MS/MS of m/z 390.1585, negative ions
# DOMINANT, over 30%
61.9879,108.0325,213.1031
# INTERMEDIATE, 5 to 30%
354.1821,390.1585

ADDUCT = [M+Cl]-
FORMULA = C20H25N3O3
SMILES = Cc1cccc(Oc2ccc(NC(=O)NC3(C)CCOCC3)cn2)c1C
INSTRUMENT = Orbitrap ID-X
COLLISION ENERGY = merged NCE 20/30/60
